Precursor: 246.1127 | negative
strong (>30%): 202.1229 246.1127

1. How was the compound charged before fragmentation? [M-H]-
2. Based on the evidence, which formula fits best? C14H17NO3
3. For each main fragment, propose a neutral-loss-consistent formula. 202.1229 C13H16NO-
4. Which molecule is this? 1-benzoyl-3-methylpiperidine-3-carboxylic acid
5. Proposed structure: c1cccc(C(=O)N2CCCC(C)(C(=O)O)C2)c1
6. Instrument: Orbitrap ID-X
7. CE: NCE 20
